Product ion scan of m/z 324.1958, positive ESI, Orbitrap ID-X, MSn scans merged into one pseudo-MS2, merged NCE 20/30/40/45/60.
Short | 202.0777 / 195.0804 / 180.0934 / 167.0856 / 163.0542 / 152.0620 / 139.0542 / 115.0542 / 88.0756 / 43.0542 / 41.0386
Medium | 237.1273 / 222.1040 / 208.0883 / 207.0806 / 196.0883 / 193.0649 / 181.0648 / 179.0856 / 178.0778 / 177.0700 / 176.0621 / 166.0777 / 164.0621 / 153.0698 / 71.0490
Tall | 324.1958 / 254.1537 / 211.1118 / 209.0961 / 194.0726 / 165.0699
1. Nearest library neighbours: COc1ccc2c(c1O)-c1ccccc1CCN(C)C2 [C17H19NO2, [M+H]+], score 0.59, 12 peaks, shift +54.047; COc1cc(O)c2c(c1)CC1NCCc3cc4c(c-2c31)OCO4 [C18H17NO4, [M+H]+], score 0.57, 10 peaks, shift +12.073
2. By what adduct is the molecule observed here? [M+H]+
3. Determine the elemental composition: C21H25NO2
4. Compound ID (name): 1-[5-(4-METHOXYPHENYL)-1-METHYL-1,2,3,4-TETRAHYDROISOQUINOLIN-2-YL]BUTAN-1-ONE
5. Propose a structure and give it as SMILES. CCCC(=O)N1CCc2c(-c3ccc(OC)cc3)cccc2C1C
